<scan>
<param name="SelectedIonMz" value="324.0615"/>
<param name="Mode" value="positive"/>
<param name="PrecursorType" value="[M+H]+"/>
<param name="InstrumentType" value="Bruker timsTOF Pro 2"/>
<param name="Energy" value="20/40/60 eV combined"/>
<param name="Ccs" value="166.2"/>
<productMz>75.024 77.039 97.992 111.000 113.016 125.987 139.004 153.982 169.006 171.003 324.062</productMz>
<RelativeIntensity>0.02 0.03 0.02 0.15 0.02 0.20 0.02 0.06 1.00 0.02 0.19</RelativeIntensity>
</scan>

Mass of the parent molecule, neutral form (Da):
323.0536
Suggest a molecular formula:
C13H13ClF3NO3
What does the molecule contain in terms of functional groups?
amide, alcohol, methoxy, benzene ring, pyrrolidine, trifluoromethyl, aryl chloride
Structure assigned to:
1-(5-chloro-2-methoxybenzoyl)-3-(trifluoromethyl)pyrrolidin-3-ol
Canonical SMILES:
COc1ccc(Cl)cc1C(=O)N1CCC(O)(C(F)(F)F)C1
